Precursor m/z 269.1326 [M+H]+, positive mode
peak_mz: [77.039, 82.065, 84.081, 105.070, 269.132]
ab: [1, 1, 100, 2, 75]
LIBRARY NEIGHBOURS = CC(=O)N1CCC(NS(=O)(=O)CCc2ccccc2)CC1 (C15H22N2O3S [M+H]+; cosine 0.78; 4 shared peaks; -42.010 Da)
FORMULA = C13H20N2O2S
SMILES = CCc1ccccc1S(=O)(=O)NC1CCCNC1
INSTRUMENT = Bruker timsTOF Pro 2
COLLISION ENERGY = 20/40/60 eV combined
CCS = 162.5
